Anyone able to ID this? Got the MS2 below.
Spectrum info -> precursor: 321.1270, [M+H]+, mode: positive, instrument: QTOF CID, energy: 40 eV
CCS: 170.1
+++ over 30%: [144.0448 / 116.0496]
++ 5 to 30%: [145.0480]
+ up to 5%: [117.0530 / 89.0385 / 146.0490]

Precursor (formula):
C16H21N2O3S+
Note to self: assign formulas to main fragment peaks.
144.0448 C9H6NO+, 116.0496 C8H6N+
Give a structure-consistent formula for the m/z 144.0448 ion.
C9H6NO+
Loss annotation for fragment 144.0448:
C7H15NO2S
Formula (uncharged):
C16H20N2O3S
Q: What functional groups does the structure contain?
amide; sulfone; benzene ring; indole
Structure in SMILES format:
C1CCC(N(C)C(=O)c2ccc3[nH]ccc3c2)C1S(C)(=O)=O
